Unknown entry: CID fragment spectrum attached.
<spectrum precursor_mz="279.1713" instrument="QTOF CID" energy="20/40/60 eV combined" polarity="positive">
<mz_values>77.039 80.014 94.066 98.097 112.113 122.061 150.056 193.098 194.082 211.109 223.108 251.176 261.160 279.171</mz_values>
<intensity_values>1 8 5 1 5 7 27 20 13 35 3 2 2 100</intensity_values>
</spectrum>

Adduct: [M+H]+
Neutral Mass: 278.1630
Precursor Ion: C15H23N2O3+
Fragments: 211.109 C10H15N2O3+; 194.082 C10H12NO3+; 193.098 C10H13N2O2+; 150.056 C8H8NO2+; 122.061 C7H8NO+; 112.113 C7H14N+; 94.066 C6H8N+; 80.014 C4H2NO+
Formula: C15H22N2O3
Rdbe: 6
Groups: amide, morpholine
Smiles: CCC1(C)CN(C(=O)c2onc3c2CCCC3)CCO1
